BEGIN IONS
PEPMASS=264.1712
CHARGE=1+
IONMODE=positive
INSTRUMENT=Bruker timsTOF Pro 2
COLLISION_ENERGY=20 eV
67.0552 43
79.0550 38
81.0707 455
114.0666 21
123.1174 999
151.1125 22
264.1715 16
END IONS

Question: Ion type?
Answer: [M+H-H2O]+
Question: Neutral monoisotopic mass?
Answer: 281.1739
Question: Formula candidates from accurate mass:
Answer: C14H23N3O3 (+1.9 ppm), C12H28NO4P (-3.9 ppm), C13H28ClNO3 (-4.6 ppm), C9H24ClN7O (+5.0 ppm); 10 CHNOPSFCl formulas within 10 ppm
Question: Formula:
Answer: C14H23N3O3
Question: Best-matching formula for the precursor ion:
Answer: C14H22N3O2+
Question: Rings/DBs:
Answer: 5
Question: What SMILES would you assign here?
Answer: CCC(C(=O)NCc1nc(C)no1)C1(O)CCCCC1
Question: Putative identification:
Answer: 2-(1-hydroxycyclohexyl)-N-[(3-methyl-1,2,4-oxadiazol-5-yl)methyl]butanamide
